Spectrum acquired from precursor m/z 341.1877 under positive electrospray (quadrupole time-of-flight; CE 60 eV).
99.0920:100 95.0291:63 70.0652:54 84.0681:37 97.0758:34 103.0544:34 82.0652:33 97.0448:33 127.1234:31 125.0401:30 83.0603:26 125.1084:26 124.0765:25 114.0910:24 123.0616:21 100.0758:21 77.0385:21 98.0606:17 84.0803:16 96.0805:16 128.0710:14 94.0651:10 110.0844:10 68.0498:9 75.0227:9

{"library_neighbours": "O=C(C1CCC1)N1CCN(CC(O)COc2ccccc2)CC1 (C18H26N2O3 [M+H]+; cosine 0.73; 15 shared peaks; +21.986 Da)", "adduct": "[M+H]+", "candidate_formulas": "C17H31ClF2S (+0.3 ppm), C17H25FN2O4 (+1.7 ppm), C10H28N8OS2 (-6.8 ppm), C12H23F3N6O2 (-8.9 ppm), C13H21FN8O2 (+9.6 ppm); 40 CHNOPSFCl formulas within 10 ppm", "formula": "C17H25FN2O4", "precursor_ion": "C17H26FN2O4+", "fragments": "103.0544 C8H7+, 99.0920 C5H11N2+, 97.0758 C5H9N2+, 97.0448 C6H6F+, 95.0291 C6H4F+, 84.0681 C4H8N2+, 82.0652 C5H8N+, 70.0652 C4H8N+", "groups": "amide; alcohol; methoxy; tertiary amine; benzene ring; piperazine; aryl fluoride", "smiles": "COCCC(=O)N1CCN(CC(O)COc2ccc(F)cc2)CC1"}
